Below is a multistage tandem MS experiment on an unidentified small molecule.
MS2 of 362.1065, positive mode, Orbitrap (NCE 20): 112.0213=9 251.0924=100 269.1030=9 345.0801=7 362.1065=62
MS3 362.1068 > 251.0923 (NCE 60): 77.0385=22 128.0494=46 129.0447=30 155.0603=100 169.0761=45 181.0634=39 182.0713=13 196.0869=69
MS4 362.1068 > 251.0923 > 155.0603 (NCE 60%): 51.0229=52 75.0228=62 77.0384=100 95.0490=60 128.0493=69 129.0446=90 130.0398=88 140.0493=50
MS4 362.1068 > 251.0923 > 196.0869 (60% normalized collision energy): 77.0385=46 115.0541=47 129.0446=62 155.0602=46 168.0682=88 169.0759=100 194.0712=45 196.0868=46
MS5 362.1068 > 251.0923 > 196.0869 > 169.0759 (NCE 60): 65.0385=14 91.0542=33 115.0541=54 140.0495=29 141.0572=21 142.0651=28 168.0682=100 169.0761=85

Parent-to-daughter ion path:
C19H16N5OS+ -(C5H5NS)-> C14H11N4O+ -(C2HNO)-> C12H10N3+ -(CHN)-> C11H9N2+
ADDUCT: [M+H]+
FORMULA: C19H15N5OS
SMILES: Cc1nn(-c2ccccc2)c2nc3c(cc12)C(=O)NC(c1cccs1)N3
